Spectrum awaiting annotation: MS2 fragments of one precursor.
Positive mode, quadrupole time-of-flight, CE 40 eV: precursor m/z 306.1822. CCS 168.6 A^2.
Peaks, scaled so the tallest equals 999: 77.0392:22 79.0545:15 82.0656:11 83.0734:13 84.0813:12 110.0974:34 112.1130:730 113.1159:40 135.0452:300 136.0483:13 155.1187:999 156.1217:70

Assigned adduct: [M+H]+. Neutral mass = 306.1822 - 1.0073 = 305.1749 Da.
Exam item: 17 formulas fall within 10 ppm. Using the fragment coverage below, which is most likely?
C9H23N9OS +1.0 ppm, 95%
C16H23N3O3 +3.2 ppm, 95%
C11H21F2N7O -8.7 ppm, 95%
Coverage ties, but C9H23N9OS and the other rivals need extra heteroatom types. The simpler C16H23N3O3 is right (+3.2 ppm; RDBE 7).
Working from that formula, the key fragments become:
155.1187 C8H15N2O+, loss of C8H9NO2
135.0452 C8H7O2+, loss of C8H17N3O
112.1130 C7H14N+, loss of C9H10N2O3
110.0974 C7H12N+, loss of C9H12N2O3
Parts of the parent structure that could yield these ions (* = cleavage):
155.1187 *C(=O)NCC1CCN(C)CC1
135.0452 *Cc1cccc2c1OCO2
112.1130 *CC1CCN(C)CC1
110.0974 *CC1CCN(C)CC1
Annotation: CN1CCC(CNC(=O)NCc2cccc3c2OCO3)CC1, C16H23N3O3
